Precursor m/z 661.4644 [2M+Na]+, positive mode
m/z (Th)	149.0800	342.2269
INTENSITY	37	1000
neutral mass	319.2372
formula	C17H29N5O
fragments	342.2269 C17H29N5NaO+; 149.0800 C5H10N4Na+
smiles	CN(Cc1ncnn1C)C(=O)NC(C1CCCC1)C1CCCC1
instrument	Bruker timsTOF Pro 2
collision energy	60 eV
ccs	260.3
